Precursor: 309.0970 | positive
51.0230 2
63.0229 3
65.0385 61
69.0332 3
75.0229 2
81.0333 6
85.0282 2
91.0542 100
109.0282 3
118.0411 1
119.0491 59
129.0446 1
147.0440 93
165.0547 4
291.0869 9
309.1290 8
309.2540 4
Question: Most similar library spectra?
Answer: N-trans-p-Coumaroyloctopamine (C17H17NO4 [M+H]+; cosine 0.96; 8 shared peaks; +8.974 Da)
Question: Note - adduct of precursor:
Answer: [M+H-H2O]+
Question: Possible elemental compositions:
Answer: C11H23ClN4OS2 (+0.3 ppm), C15H18O8 (+0.4 ppm), C17H15FN4S (+0.4 ppm), C9H19F4N2O4P (-4.8 ppm); 32 CHNOPSFCl formulas within 5 ppm
Question: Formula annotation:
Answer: C15H18O8
Question: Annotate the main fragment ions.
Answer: 147.0440 C9H7O2+; 91.0542 C7H7+; 65.0385 C5H5+
Question: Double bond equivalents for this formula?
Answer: 7
Question: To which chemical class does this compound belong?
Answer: Hydroxycinnamic acids and derivatives
Question: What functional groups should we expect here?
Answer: ester; phenol; alcohol; glycoside; benzene ring
Question: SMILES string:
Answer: O=C(C=Cc1ccccc1O)OC1OC(CO)C(O)C(O)C1O
Question: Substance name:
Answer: beta-D-Glucopyranose, 1-O-[(2E)-3-(2-hydroxyphenyl)-1-oxo-2-propen-1-yl]-
Question: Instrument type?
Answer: Orbitrap ID-X, MSn scans merged into one pseudo-MS2
Question: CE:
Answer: NCE 20/30/40/60 merged
